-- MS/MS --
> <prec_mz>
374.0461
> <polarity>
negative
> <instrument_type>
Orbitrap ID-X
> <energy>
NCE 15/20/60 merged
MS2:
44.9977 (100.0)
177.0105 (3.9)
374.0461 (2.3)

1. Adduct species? [M+HCOO]-
2. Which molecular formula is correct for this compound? C14H16ClNO4S
3. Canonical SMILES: c12ccccc1c(Cl)ccc2S(=O)(=O)N(CCO)CCO
